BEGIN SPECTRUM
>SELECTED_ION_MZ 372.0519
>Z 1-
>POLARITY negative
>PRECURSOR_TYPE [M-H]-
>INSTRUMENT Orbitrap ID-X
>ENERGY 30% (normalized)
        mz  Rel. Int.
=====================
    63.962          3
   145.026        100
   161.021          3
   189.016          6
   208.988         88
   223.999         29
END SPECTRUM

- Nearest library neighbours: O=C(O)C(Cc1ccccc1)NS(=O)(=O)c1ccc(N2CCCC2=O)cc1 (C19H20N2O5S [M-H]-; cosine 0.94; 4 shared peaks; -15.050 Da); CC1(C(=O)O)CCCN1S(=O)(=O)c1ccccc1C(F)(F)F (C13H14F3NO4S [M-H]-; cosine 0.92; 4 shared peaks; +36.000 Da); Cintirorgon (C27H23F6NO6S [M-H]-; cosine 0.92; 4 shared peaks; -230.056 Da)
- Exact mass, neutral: 373.0596
- Possible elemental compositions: C16H14F3NO4S (-1.0 ppm), C10H15F3N5O3PS (+1.7 ppm), C13H9FN9O2P (-2.4 ppm); 76 CHNOPSFCl formulas within 5 ppm
- Anyone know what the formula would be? C16H14F3NO4S
- Elucidated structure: c1cccc(CC(NS(=O)(=O)c2ccccc2C(F)(F)F)C(=O)O)c1
